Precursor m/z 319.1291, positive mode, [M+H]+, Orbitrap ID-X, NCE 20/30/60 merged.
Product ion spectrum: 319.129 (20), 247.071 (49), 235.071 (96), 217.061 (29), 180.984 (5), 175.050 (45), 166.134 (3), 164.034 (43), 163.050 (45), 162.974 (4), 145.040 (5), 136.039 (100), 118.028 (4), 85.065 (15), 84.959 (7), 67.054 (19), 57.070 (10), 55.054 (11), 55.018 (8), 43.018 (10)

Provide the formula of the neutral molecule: C16H18N2O5. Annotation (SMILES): O=C(O)CCN(C(=O)c1nccc2occc12)C1CCOCC1.
